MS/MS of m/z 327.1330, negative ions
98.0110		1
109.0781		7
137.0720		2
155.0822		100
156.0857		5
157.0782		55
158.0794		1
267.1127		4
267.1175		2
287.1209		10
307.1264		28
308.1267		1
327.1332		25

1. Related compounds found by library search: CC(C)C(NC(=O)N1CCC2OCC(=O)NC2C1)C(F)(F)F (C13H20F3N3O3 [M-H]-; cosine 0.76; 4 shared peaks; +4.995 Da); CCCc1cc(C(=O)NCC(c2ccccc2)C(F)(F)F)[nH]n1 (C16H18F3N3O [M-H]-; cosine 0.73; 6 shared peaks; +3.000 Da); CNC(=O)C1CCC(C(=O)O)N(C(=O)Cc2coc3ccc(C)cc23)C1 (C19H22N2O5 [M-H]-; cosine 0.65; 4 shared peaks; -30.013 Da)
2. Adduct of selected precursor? [M-H]-
3. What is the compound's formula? C16H19F3N2O2
4. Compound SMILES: CCC(C)C1NC(=O)N(CC(c2ccccc2)C(F)(F)F)C1=O
5. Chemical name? (5S)-5-[(2S)-butan-2-yl]-3-(3,3,3-trifluoro-2-phenylpropyl)imidazolidine-2,4-dione
6. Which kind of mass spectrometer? Bruker timsTOF Pro 2
7. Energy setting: 20 eV
8. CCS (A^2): 168.7
